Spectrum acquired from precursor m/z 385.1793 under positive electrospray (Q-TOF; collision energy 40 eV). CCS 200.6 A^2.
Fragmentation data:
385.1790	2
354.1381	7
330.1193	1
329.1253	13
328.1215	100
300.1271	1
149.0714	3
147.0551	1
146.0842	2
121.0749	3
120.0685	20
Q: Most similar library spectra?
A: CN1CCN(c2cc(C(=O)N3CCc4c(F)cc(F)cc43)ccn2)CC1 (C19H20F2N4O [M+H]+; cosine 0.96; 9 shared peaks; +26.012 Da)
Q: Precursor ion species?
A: [M+H]+
Q: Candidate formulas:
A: C21H25ClN4O (+0.9 ppm), C18H25F5O3 (-0.9 ppm), C13H26ClF5N4O (+1.3 ppm), C17H26FN4O3P (-1.6 ppm), C16H25FN6O2S (-6.1 ppm); 88 CHNOPSFCl formulas within 10 ppm
Q: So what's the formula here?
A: C21H25ClN4O
Q: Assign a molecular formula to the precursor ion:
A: C21H26ClN4O+
Q: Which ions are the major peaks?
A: 354.1381 C20H21ClN3O+, 328.1215 C18H19ClN3O+, 120.0685 C7H8N2+
Q: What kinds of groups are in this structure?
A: amide, tertiary amine, benzene ring, pyridine, piperazine, aryl chloride
Q: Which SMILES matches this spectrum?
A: C1(C)(C)CN(C(=O)c2ccnc(N3CCN(C)CC3)c2)c2cccc(Cl)c21
Q: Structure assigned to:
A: 4-chloro-3,3-dimethyl-1-[2-(4-methylpiperazin-1-yl)pyridine-4-carbonyl]-2,3-dihydro-1H-indole
